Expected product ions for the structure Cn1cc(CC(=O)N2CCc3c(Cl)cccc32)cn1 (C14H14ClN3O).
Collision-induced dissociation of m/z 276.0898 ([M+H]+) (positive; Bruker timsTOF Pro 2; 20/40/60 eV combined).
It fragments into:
91.055   2% = C7H7+
95.061   78% = C5H7N2+
117.058   3% = C8H7N+
118.066   19% = C8H8N+
119.073   27% = C8H9N+
123.056   8% = C6H7N2O+
154.042   27% = C8H9ClN+
276.091   100% = C14H15ClN3O+
